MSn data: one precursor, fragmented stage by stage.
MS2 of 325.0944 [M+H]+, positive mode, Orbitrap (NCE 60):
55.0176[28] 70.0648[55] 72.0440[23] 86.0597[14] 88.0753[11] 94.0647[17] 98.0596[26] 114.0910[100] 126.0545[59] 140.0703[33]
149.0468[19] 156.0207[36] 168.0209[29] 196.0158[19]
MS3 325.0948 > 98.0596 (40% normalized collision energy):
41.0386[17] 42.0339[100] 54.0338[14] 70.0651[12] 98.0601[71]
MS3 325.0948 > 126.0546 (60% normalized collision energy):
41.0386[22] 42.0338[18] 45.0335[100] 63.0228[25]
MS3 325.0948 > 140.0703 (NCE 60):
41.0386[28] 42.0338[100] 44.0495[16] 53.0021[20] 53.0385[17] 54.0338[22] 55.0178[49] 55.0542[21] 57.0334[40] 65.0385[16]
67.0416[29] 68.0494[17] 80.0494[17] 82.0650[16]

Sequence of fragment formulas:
C15H18ClN2O4+ -(C10H10ClNO3)-> C5H8NO+
C15H18ClN2O4+ -(C9H10ClNO2)-> C6H8NO2+
C15H18ClN2O4+ -(C8H8ClNO2)-> C7H10NO2+
Question: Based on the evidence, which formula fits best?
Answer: C15H17ClN2O4
Question: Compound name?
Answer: 1-(3-chloro-4-methoxyphenyl)-3-(4-morpholinyl)-2,5-pyrrolidinedione
Question: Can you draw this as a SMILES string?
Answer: COc1ccc(N2C(=O)CC(N3CCOCC3)C2=O)cc1Cl
